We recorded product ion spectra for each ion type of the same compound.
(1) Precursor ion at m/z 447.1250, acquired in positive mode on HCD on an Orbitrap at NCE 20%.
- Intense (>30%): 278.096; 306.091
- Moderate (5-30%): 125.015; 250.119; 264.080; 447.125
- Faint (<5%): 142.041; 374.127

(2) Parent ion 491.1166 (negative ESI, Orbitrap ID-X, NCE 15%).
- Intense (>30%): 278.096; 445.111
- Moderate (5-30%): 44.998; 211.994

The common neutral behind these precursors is 446.1177 from 447.1250 as [M+H]+, 446.1184 from 491.1166 as [M+HCOO]-.
formula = C21H23ClN4O3S
fragments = from the [M+HCOO]- precursor, 445.111 C21H22ClN4O3S-; 211.994 C9H7ClNOS-
smiles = CCCc1cnc2c(c1SCC(=O)NCc1ccccc1Cl)c(=O)n(C)c(=O)n2C
